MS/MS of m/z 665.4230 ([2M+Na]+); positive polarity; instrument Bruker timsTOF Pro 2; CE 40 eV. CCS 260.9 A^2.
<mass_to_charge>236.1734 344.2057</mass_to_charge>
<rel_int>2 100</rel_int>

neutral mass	321.2165
formula	C16H27N5O2
rdbe	6
smiles	CCN1CCOC(CN2CCN(C(=O)Cc3ccn[nH]3)CC2)C1
